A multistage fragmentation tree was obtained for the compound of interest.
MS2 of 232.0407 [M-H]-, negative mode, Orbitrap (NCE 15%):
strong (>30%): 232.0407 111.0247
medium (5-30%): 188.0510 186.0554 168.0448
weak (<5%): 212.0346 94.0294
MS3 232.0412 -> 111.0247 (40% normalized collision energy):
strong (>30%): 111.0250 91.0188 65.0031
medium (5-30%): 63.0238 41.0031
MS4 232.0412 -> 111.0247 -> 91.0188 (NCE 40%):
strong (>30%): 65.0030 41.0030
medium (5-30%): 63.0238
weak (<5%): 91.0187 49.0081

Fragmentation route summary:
C12H7FNO3- -(C6H3NO2)-> C6H4FO- -(FH)-> C6H3O-
- Write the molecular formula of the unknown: C12H8FNO3
- Annotation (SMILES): O=C(O)c1ccnc(Oc2ccccc2F)c1
- What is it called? 4-pyridinecarboxylic acid,2-(2-fluorophenoxy)-
